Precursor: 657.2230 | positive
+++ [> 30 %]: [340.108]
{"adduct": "[2M+Na]+", "formula": "C16H16FN3O3", "instrument": "Bruker timsTOF Pro 2", "collision_energy": "40 eV", "ccs": "242.0"}
